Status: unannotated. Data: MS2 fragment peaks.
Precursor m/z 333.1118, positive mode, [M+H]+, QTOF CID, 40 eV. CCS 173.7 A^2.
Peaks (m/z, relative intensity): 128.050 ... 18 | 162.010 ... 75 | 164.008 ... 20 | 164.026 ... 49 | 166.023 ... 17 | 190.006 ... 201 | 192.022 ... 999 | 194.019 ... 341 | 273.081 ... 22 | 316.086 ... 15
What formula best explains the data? C16H17ClN4O2. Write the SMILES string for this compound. C1CN(C(=O)c2ccc(Cl)c3ncccc23)CCC1NC(N)=O.
